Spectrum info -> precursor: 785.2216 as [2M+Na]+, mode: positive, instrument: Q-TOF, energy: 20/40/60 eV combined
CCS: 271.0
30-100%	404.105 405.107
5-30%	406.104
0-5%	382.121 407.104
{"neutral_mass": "381.1147", "formula": "C20H19N3O3S"}
